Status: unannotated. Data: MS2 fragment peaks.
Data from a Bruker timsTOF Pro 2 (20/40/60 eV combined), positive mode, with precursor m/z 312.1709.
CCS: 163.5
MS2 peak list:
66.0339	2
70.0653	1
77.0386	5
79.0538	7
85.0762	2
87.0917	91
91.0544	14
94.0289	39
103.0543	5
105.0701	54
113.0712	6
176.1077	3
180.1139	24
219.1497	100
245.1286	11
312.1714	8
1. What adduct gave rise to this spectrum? [M+H]+
2. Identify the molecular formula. C18H21N3O2
3. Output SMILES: O=C(CCc1ccccc1)N1CCN(C(=O)c2ccc[nH]2)CC1
4. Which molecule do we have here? 3-phenyl-1-[4-(1H-pyrrole-2-carbonyl)piperazin-1-yl]propan-1-one
